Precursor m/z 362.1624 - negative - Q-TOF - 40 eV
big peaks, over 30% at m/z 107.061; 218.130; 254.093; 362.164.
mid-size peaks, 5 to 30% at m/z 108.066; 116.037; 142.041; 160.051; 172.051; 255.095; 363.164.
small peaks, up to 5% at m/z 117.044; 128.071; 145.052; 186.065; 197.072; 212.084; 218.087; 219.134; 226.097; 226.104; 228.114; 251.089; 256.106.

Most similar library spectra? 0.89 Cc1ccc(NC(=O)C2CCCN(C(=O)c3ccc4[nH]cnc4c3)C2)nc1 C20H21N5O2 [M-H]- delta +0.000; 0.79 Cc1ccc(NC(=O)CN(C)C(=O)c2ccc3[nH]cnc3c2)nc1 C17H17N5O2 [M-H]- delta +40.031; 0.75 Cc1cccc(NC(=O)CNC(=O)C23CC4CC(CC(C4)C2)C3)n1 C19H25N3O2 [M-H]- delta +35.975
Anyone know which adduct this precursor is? [M-H]-
Formula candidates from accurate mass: C20H21N5O2 (+0.4 ppm), C13H26F4N3O2P (-0.6 ppm), C15H22ClN9 (+2.8 ppm), C17H25N5O2S (-8.9 ppm); 54 CHNOPSFCl formulas within 10 ppm
Which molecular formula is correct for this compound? C20H21N5O2
Annotate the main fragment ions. 254.093 C14H12N3O2-, 218.130 C12H16N3O-, 172.051 C9H6N3O-, 116.037 C7H4N2-, 107.061 C6H7N2-
Lost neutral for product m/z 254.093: C6H8N2
Unsaturation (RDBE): 13
Connectivity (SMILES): n1c[nH]c2ccc(C(=O)N3CCC(C(=O)Nc4ccc(C)cn4)CC3)cc12
What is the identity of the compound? 1-(1H-1,3-benzodiazole-5-carbonyl)-N-(5-methylpyridin-2-yl)piperidine-4-carboxamide
